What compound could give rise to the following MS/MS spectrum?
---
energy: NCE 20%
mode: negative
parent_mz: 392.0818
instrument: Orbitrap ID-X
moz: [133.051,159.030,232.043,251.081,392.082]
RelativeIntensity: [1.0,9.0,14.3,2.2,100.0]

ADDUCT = [M-H]-
FORMULA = C19H15N5O3S
GROUPS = amide; aniline nitrogen; sulfonamide; benzene ring; pyridine; imidazole
SMILES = O=C(Nc1nc2ccncc2[nH]1)c1ccc(NS(=O)(=O)c2ccccc2)cc1
